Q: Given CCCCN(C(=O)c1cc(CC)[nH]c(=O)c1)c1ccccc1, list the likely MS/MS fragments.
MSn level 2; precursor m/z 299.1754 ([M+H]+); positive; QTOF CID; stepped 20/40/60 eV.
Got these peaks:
BEGIN PEAKS
77.039; 7
79.054; 6
104.050; 5
105.058; 7
106.066; 7
122.061; 9
123.069; 35
148.113; 4
150.056; 4
225.103; 4
243.113; 10
299.176; 100
END PEAKS
CCS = 176.9
